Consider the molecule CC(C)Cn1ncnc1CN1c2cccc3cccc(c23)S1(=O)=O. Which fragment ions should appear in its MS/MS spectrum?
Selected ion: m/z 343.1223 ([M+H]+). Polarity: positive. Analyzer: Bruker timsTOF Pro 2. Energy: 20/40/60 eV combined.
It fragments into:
strong (>30%): 343.1232 287.0601
medium (5-30%): 84.0555 127.0546 154.0656 218.0273 196.0872 83.0477 223.0981 173.0296
